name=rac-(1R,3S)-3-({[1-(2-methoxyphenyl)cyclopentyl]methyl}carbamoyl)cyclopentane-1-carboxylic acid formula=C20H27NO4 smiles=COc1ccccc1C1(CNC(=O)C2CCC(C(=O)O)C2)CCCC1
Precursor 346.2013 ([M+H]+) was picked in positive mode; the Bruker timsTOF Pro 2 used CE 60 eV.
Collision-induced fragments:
	79.0551 = 2 <C6H7+>
	81.0705 = 4 <C6H9+>
	91.0551 = 100 <C7H7+>
	93.0704 = 7 <C7H9+>
	94.0661 = 7 <C6H8N+>
	112.0760 = 4 <C6H10NO+>
	121.0655 = 27 <C8H9O+>
	140.0708 = 2 <C7H10NO2+>
Collision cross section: 183.7
